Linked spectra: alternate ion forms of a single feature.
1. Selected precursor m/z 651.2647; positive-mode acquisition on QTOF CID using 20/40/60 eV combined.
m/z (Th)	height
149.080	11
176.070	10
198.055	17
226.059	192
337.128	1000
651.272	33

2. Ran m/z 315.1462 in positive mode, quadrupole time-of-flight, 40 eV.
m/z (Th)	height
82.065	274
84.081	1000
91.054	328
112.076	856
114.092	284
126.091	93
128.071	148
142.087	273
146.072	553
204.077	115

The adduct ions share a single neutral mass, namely 314.1377 from 651.2647 as [2M+Na]+; 314.1389 from 315.1462 as [M+H]+.
Formula	C16H18N4O3
Fragments	from the [2M+Na]+ precursor, 337.128 C16H18N4NaO3+; 226.059 C10H9N3NaO2+
Smiles	O=C(O)C1CCCCN1C(=O)Cn1cc(-c2ccccc2)nn1
